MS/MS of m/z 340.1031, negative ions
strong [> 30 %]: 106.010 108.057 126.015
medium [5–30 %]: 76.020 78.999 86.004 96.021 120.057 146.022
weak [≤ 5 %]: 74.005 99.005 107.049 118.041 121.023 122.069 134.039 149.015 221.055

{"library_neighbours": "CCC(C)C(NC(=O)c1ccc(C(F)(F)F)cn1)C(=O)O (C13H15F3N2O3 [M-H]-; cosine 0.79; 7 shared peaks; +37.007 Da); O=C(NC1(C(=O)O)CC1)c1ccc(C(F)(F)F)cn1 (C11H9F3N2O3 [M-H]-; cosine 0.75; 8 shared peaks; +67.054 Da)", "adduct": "[M-H]-", "formula": "C14H14F3N5O2", "precursor_ion": "C14H13F3N5O2-", "fragments": "146.022 C6H3F3N-; 126.015 C6H2F2N-; 106.010 C6HFN-; 86.004 C6N-; 76.020 C5H2N-", "rdbe": "9", "groups": "amide; pyridine; trifluoromethyl", "smiles": "O=C(NCC1CCOC1c1ncn[nH]1)c1ncccc1C(F)(F)F", "name": "N-{[(2S,3S)-2-(1H-1,2,4-triazol-5-yl)oxolan-3-yl]methyl}-3-(trifluoromethyl)pyridine-2-carboxamide", "instrument": "Bruker timsTOF Pro 2", "collision_energy": "60 eV", "ccs": "172.9"}
